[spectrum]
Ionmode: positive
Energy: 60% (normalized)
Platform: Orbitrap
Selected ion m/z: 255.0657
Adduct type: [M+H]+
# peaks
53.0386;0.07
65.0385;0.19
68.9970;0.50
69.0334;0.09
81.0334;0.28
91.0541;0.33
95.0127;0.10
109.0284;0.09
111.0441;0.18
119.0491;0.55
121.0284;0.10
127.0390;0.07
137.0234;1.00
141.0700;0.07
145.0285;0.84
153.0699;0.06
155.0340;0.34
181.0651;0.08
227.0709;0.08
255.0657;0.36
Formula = C15H10O4
Precursor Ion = C15H11O4+
Neutral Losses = CO (carbon monoxide) to 227.0709
Np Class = Shikimates and Phenylpropanoids / Flavonoids
Smiles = c1cc(O)ccc1-c1cc(=O)c2ccc(O)cc2o1
Name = 7,4'-Dihydroxyflavone
